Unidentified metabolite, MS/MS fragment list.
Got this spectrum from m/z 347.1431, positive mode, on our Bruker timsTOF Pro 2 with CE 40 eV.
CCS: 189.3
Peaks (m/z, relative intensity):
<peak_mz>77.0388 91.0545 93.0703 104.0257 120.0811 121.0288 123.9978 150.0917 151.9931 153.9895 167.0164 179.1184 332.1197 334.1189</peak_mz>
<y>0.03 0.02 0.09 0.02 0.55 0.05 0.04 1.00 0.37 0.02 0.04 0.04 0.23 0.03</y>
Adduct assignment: [M+H]+
Which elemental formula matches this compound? C18H22N2O3S
Can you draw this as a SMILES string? c1(OC)c(C)cnc(CN(C)C(=O)c2ccc(S(C)=O)cc2)c1C
What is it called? 4-methanesulfinyl-N-[(4-methoxy-3,5-dimethylpyridin-2-yl)methyl]-N-methylbenzamide
